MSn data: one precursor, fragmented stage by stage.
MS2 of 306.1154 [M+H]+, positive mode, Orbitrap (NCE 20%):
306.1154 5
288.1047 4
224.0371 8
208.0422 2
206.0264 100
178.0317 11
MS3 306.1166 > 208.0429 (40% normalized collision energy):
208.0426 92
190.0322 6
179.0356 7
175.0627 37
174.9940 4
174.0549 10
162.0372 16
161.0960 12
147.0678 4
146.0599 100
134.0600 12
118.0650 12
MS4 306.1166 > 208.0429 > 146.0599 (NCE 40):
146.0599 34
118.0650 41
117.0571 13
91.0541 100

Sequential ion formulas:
C16H20NO3S+ -(C6H10O)-> C10H10NO2S+ -(CH2OS)-> C9H8NO+
formula: C16H19NO3S
smiles: Cn1c(=O)c([S+]([O-])C2CCCCC2)c(O)c2ccccc21
